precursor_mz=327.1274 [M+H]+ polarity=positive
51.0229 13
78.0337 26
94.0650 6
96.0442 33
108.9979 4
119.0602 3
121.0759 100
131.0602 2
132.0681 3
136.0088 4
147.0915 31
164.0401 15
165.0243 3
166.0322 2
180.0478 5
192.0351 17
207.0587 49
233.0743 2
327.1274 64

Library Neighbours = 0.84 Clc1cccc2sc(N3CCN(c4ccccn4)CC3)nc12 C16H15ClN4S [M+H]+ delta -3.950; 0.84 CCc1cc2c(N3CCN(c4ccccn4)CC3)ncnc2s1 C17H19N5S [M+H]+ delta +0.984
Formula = C17H18N4OS
Fragments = 207.0587 C10H11N2OS+, 147.0915 C9H11N2+, 121.0759 C7H9N2+
Smiles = COc1ccc2sc(N3CCN(c4ccccn4)CC3)nc2c1
Instrument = Orbitrap ID-X, MSn scans merged into one pseudo-MS2
Collision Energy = NCE 20/30/40/45/60 merged
